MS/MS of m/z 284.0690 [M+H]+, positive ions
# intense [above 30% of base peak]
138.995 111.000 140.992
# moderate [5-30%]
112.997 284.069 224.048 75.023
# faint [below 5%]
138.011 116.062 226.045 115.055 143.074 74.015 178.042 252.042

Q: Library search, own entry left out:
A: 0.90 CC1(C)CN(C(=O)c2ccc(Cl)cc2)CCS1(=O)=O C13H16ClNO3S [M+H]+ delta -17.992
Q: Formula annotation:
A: C13H14ClNO4
Q: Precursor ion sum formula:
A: C13H15ClNO4+
Q: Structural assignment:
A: COC(=O)C1(NC(=O)c2ccc(Cl)cc2)CCOC1
Q: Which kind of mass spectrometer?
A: Bruker timsTOF Pro 2
Q: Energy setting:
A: 20/40/60 eV combined
Q: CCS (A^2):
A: 160.0
